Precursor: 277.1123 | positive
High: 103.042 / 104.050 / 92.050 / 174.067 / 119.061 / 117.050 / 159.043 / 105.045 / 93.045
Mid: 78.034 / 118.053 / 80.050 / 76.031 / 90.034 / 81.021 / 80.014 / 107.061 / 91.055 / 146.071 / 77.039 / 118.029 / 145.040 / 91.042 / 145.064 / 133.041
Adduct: [M+H]+
Candidate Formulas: C14H22Cl2O (+0.9 ppm), C13H16N4OS (+2.0 ppm), C10H17FN4O2S (-2.2 ppm), C12H18ClFN2O2 (+3.4 ppm); 24 CHNOPSFCl formulas within 10 ppm
Formula: C13H16N4OS
Fragments: 174.067 C9H8N3O+; 159.043 C8H5N3O+; 146.071 C8H8N3+; 145.040 C8H5N2O+; 133.041 C7H5N2O+; 93.045 C5H5N2+; 80.050 C5H6N+; 78.034 C5H4N+
Name: 4-[1-methyl-5-(1H-pyrrol-1-yl)-1H-pyrazole-4-carbonyl]thiomorpholine
Smiles: Cn1ncc(C(=O)N2CCSCC2)c1-n1cccc1
Instrument: Bruker timsTOF Pro 2
Collision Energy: 60 eV
Ccs: 158.9
